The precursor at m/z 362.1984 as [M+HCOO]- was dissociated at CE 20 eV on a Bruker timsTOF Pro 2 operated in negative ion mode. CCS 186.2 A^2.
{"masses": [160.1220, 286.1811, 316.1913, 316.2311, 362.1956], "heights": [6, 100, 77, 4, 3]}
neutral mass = 317.1991
candidate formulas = C19H27NO3 (+3.5 ppm), C17H29F2NS (+4.2 ppm), C14H28ClN5O (+6.2 ppm); 12 CHNOPSFCl formulas within 10 ppm
formula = C19H27NO3
neutral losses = CH2O2 (formic acid from the adduct) to 316.1913
groups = amide; alcohol; benzene ring; piperidine
smiles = O=C(N1CCCC(CO)(c2ccccc2)C1)C1(O)CCCCC1
